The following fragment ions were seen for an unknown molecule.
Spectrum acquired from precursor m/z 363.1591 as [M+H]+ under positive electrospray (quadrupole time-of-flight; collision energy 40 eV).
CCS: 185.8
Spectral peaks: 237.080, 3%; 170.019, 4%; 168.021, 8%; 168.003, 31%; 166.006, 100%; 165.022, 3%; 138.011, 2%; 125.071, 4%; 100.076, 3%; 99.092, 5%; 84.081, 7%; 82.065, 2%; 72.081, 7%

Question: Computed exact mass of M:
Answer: 362.1510
Question: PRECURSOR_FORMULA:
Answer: C18H24ClN4O2+
Question: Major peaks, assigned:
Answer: 168.021 C8H7ClNO+, 166.006 C8H5ClNO+, 125.071 C6H9N2O+, 99.092 C5H11N2+, 72.081 C4H10N+
Question: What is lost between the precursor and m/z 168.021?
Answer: C10H17N3O
Question: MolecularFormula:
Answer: C18H23ClN4O2
Question: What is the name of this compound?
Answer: 5-chloro-N-{[3-(2-methylpropyl)-1,2,4-oxadiazol-5-yl]methyl}-2-(pyrrolidine-1-carbonyl)aniline
Question: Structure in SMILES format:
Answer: CC(C)Cc1noc(CNc2cc(Cl)ccc2C(=O)N2CCCC2)n1
